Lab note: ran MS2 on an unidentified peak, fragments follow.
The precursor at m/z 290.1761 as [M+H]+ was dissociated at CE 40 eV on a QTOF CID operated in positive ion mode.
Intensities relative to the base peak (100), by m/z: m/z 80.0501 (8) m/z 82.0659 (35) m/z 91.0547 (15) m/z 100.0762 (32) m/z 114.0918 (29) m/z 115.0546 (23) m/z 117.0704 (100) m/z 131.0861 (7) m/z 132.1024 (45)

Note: [M+H]+ assumed; M = 290.1761 - 1.0073 = 289.1688 Da.
Candidates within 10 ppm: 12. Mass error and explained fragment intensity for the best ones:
C14H24FNO4 -0.4 ppm, 39%
C17H23NO3 +3.6 ppm, 88%
C15H20FN5 -5.0 ppm, 52%
C11H24N5O2P +7.1 ppm, 44%
C10H20FN7O2 +8.9 ppm, 44%
Annotation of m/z 132.1024 as C6H14NO2+ requires C17H23NO3; C15H20FN5 cannot supply it.
Going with C17H23NO3 here - most fragments fit it, +3.6 ppm off, RDBE 7.
Which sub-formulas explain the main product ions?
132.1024 C6H14NO2+, loss of C11H10O
117.0704 C9H9+, loss of C8H15NO3
115.0546 C9H7+, loss of C8H17NO3
114.0918 C6H12NO+, loss of C11H12O2
100.0762 C5H10NO+, loss of C12H14O2
91.0547 C7H7+, loss of C10H17NO3; benzyl/tropylium
82.0659 C5H8N+, loss of C12H16O3
This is 1-[(2S,4S)-2-(hydroxymethyl)-4-methoxypyrrolidin-1-yl]-5-phenylpent-4-en-1-one (C17H23NO3): COC1CC(CO)N(C(=O)CCC=Cc2ccccc2)C1
A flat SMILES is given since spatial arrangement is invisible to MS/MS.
